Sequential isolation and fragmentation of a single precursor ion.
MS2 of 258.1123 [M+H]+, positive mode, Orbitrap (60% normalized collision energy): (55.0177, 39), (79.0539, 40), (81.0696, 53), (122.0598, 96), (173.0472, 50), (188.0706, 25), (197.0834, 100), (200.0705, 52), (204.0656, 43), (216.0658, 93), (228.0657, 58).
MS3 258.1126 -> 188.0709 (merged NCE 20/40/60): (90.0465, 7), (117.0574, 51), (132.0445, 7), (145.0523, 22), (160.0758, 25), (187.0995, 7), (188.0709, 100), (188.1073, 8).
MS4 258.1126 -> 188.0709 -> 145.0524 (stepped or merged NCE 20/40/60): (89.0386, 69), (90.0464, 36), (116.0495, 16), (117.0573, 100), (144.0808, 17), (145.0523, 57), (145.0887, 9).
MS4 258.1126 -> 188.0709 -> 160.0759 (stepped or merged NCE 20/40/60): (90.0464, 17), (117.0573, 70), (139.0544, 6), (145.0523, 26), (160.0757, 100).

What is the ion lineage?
C15H16NO3+ -(C4H6O)-> C11H10NO2+ -(C2H3O)-> C9H7NO+
C15H16NO3+ -(C4H6O)-> C11H10NO2+ -(CO)-> C10H10NO+
Elemental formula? C15H15NO3
Top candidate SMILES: COc1ccc2[nH]c(=O)c3c(c2c1)OC(C)(C)C=C3
Substance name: Haplamine
Source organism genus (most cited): Haplophyllum
